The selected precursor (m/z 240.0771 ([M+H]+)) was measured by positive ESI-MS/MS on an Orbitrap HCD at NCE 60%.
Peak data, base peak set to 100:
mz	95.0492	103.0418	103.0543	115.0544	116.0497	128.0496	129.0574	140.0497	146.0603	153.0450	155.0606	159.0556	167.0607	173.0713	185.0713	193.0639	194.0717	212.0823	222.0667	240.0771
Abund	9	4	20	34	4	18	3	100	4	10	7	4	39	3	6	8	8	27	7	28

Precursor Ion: C13H10N3O2+
Formula: C13H9N3O2
Rdbe: 11
Groups: carboxylic acid, benzene ring, pyrazole, pyrimidine
Smiles: O=C(O)c1cnn2c(-c3ccccc3)ccnc12
